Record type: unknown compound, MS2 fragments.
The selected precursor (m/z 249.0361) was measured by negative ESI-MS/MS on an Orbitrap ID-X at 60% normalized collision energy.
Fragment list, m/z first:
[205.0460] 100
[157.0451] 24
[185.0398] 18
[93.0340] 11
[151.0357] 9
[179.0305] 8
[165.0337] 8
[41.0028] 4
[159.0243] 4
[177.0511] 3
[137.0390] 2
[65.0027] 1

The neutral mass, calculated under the [M-H]- assumption, is 249.0361 + 1.0073 = 250.0434 Da.
17 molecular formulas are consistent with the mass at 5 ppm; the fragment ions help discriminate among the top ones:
C13H8F2O3 -3.1 ppm, 100%
C5H10ClF3N4O2 -4.2 ppm, 84%
C8H14N2O3S2 -4.8 ppm, 65%
C5H10ClF3N4O2 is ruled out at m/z 157.0451, a fragment that C13H8F2O3 explains as C11H6F-.
The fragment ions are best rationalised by C13H8F2O3 (delta -3.1 ppm, RDBE 9).
Consistent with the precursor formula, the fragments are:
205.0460 C12H7F2O-, loss of carbon dioxide (CO2)
185.0398 C12H6FO-, loss of CHFO2
177.0511 C11H7F2-, loss of C2O3
165.0337 C12H5O-, loss of CH2F2O2
157.0451 C11H6F-, loss of C2HFO3
93.0340 C6H5O-, loss of C7H2F2O2
Possible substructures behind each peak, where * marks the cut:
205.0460 *c1cc(-c2ccc(F)cc2F)ccc1O
93.0340 *c1ccc(O)c(*)c1
Can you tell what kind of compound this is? Benzenoids > Benzene and substituted derivatives > Biphenyls and derivatives
Solution: diflunisal (C13H8F2O3), SMILES O=C(O)c1cc(-c2ccc(F)cc2F)ccc1O.
